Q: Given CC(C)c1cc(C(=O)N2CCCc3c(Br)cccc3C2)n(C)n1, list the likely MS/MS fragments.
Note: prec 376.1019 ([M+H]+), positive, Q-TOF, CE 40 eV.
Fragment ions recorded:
109.040 20
130.078 6
151.087 19
182.981 100
334.056 15
376.103 28
